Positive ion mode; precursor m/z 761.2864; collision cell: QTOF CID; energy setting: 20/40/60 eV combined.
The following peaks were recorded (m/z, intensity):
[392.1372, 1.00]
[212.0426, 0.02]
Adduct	[2M+Na]+
Formula	C23H19N3O2
Fragments	392.1372 C23H19N3NaO2+
Rdbe	16
Smiles	CC(NC(=O)c1n[nH]c(=O)c2ccccc12)(c1ccccc1)c1ccccc1
